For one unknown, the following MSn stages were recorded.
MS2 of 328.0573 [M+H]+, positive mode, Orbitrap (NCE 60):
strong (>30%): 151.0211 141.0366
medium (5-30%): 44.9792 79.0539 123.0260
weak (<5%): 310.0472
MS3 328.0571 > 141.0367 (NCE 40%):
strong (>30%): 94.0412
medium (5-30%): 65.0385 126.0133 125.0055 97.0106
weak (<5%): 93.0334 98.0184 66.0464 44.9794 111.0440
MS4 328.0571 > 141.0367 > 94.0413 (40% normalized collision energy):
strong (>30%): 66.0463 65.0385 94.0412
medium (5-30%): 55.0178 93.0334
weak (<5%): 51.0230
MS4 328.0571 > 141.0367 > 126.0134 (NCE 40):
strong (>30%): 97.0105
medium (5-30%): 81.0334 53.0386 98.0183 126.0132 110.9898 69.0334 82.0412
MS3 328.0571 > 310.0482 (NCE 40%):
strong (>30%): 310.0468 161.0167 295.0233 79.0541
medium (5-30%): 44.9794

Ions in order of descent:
C16H14N3OS2+ -(H2O)-> C16H12N3S2+
FORMULA	C16H13N3OS2
SMILES	CSc1cccc(C(=O)Nc2nc(-c3ccccn3)cs2)c1
